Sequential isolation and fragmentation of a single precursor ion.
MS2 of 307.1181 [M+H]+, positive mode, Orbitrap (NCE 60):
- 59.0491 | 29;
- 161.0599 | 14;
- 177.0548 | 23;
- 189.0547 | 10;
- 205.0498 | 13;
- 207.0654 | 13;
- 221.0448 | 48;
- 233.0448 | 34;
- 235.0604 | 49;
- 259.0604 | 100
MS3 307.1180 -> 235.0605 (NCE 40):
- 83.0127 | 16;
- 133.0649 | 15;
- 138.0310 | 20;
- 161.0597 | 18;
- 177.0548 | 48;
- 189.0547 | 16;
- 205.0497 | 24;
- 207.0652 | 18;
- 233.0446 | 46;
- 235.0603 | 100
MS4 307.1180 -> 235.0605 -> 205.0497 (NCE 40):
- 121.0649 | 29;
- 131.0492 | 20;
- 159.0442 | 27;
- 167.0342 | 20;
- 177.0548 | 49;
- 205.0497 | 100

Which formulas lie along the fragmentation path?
C16H19O6+ -(C4H8O)-> C12H11O5+ -(CH2O)-> C11H9O4+
Molecular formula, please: C16H18O6
Top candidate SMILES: COc1c2c(cc3oc(CO)cc(=O)c13)OC(C(C)(C)O)C2
Compound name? Cimifugin
